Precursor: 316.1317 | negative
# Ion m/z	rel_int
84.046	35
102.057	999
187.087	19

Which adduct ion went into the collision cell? [M-H]-. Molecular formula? C16H19N3O4. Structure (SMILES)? Cn1c(=O)c(CNC(=O)NCCCC(=O)O)cc2ccccc21. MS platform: Bruker timsTOF Pro 2. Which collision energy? 40 eV. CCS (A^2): 174.7.
